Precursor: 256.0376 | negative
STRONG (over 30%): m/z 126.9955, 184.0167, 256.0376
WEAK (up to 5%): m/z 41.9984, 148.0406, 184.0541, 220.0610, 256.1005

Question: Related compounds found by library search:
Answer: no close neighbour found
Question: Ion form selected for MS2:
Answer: [M-H]-
Question: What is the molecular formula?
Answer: C11H12ClNO4
Question: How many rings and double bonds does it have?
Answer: 6
Question: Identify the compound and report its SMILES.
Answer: CN(CCC(=O)O)C(=O)c1cc(O)ccc1Cl
Question: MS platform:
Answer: Orbitrap ID-X
Question: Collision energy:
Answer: merged NCE 20/30/60
